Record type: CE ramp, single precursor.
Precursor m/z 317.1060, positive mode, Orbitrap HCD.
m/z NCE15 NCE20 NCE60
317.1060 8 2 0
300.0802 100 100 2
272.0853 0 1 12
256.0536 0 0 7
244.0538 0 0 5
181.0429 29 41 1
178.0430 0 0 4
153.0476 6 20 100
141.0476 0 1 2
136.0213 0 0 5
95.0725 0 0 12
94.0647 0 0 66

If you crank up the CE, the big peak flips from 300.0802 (C15H14N3O2S+) to 153.0476 (C7H9N2S+).
adduct: [M+H]+
fragments: 300.0802 C15H14N3O2S+; 272.0853 C14H14N3OS+; 181.0429 C8H9N2OS+; 153.0476 C7H9N2S+; 95.0725 C6H9N+; 94.0647 C6H8N+
formula: C15H16N4O2S
smiles: Cc1cc(C)nc(SCC(=O)Nc2oc(C)c(C)c2C#N)n1
